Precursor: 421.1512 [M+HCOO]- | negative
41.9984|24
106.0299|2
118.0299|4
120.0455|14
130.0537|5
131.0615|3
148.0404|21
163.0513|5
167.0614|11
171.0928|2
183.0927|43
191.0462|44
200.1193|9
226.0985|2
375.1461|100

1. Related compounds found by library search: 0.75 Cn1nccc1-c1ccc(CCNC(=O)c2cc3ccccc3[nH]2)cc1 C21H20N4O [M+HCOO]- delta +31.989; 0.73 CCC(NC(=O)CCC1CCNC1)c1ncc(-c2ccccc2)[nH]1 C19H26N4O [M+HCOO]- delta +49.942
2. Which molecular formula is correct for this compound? C21H20N4O3
3. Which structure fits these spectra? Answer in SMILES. O=C1COc2ccc(C(=O)N3CCCCC3c3nc4ccccc4[nH]3)cc2N1
4. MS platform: Orbitrap ID-X, MSn scans merged into one pseudo-MS2
5. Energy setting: NCE 15/20/40/60 merged
